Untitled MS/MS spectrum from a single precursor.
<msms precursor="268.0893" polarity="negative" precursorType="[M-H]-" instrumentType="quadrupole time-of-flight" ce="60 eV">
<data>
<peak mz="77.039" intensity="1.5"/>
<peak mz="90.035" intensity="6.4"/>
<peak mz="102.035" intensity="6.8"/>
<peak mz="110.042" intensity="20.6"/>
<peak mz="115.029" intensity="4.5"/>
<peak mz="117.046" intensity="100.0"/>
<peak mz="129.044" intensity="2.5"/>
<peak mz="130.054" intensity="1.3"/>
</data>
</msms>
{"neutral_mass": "269.0964", "precursor_ion": "C15H11FN3O-", "fragments": "117.046 C7H5N2-; 110.042 C6H5FN-; 102.035 C7H4N-", "formula": "C15H12FN3O", "rdbe": "11", "smiles": "c1cccc2c1cnn2CC(=O)Nc1ccc(F)cc1"}
